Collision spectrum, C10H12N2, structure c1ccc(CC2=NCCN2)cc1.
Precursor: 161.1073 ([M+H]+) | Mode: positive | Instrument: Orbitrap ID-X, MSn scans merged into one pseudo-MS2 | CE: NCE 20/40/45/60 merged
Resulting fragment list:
- high, above 30% of base peak: 91.0539 161.1071
- mid, 5-30%: 44.0493 65.0384
